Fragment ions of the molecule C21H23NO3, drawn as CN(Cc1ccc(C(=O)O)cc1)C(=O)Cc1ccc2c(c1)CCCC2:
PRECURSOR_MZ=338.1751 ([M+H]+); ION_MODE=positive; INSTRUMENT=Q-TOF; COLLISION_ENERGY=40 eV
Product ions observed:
mzs = { 77.0385, 91.0553, 105.0706, 107.0500, 117.0705, 135.0446, 145.1018, 166.0866 };
intensities = { 3, 2, 2, 40, 3, 100, 37, 3 };
ion = ["C6H5+", "C7H7+", "C8H9+", "C7H7O+", "C9H9+", "C8H7O2+", "C11H13+", "C9H12NO2+"]
CCS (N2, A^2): 191.1
